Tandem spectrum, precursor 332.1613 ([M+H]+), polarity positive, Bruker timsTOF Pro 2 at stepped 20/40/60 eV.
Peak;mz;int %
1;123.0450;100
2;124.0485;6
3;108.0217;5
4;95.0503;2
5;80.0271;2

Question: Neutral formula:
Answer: C17H21N3O4
Question: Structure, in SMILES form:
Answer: CCc1occc1C(=O)N1CCOC(C)C1c1nc(C2CC2)no1
